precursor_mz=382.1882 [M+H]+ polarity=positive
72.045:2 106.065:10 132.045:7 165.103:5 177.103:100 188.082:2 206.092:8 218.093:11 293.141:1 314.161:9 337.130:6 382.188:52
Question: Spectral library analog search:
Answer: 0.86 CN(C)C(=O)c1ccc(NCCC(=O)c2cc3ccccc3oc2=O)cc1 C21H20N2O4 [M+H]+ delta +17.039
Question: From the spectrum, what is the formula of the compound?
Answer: C20H23N5O3
Question: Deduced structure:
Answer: CN(C)C(=O)Nc1ccc(CNC(=O)c2ccnc(NC(=O)C3CC3)c2)cc1
Question: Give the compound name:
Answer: 2-cyclopropaneamido-N-({4-[(dimethylcarbamoyl)amino]phenyl}methyl)pyridine-4-carboxamide
Question: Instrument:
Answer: Bruker timsTOF Pro 2
Question: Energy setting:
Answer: 20 eV
Question: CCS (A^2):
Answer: 187.5
